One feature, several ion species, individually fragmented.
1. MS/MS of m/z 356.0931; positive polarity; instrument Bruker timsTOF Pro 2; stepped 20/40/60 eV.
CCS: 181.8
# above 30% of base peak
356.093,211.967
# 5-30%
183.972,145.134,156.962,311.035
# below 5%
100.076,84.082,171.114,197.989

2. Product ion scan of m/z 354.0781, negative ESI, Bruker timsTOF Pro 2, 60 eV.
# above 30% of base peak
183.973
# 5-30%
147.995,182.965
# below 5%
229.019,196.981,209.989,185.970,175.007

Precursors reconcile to 355.0858 from 356.0931 as [M+H]+, 355.0854 from 354.0781 as [M-H]-.
Candidate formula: C16H19Cl2N3O2. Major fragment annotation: from the [M-H]- precursor, 183.973 C8H4Cl2N-; 182.965 C8H3Cl2N-; 147.995 C8H3ClN-. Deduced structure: Clc1c(C(=O)N2CCOC(CN(C)C)C2)[nH]c2ccc(Cl)cc12.
